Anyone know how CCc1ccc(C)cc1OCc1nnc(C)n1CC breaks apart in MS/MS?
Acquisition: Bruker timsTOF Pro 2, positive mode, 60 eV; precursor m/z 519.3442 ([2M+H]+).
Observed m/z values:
mz=96.056; intensity=2; ion=C4H6N3+ | mz=97.064; intensity=20 | mz=124.088; intensity=57; ion=C6H10N3+ | mz=125.095; intensity=100 | mz=260.178; intensity=24; ion=C15H22N3O+
CCS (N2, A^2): 232.7
